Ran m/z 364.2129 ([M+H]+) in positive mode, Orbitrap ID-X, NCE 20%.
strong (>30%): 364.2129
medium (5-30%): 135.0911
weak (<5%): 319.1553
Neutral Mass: 363.2059
Formula: C21H25N5O
Smiles: O=C(Nc1ccc2[nH]ncc2c1)C1CCn2c(cnc2C2CCCCC2)C1
